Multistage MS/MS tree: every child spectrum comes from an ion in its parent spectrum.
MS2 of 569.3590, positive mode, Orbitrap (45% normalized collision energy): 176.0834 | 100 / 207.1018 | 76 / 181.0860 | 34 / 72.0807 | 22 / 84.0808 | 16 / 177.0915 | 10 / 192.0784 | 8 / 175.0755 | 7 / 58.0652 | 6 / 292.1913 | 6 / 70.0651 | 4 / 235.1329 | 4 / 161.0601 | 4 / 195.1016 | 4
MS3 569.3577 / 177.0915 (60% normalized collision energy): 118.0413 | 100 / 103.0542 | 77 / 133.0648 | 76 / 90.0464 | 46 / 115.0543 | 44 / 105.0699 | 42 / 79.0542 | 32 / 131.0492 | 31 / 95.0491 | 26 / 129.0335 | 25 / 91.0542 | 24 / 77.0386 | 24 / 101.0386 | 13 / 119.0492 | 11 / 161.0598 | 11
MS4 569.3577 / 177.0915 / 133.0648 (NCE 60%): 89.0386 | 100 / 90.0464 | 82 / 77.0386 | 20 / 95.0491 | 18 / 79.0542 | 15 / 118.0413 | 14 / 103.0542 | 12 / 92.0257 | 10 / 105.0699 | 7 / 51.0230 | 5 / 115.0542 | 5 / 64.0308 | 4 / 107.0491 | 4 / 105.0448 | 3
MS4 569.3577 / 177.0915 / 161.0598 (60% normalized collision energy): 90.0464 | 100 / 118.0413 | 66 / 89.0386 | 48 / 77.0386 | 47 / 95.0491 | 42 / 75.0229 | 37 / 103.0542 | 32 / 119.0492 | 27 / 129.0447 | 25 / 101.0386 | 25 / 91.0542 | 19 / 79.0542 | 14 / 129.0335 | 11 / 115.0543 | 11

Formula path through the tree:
C33H49N2O6+, minus C22H36N2O4 gives C11H13O2+, minus C2H4O gives C9H9O+
C33H49N2O6+, minus C22H36N2O4 gives C11H13O2+, minus CH4 gives C10H9O2+
Question: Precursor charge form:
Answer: [M+H]+
Question: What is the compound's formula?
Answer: C33H48N2O6
Question: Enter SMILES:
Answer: c1(OC)cc(C=CCCCN2CCCN(CCCC=Cc3cc(OC)c(OC)c(OC)c3)CC2)cc(OC)c1OC
